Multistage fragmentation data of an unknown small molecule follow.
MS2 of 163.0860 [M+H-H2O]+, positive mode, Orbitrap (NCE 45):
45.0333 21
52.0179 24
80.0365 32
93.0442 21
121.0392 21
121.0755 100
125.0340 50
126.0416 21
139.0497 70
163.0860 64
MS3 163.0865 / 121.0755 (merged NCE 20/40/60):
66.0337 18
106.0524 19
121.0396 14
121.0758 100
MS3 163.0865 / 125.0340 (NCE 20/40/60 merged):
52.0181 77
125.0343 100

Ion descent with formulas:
C9H11N2O+, minus C2H2O gives C7H9N2+
1. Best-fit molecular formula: C9H12N2O2
2. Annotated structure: c1(C(=O)O)cn2c(n1)CCCC2C
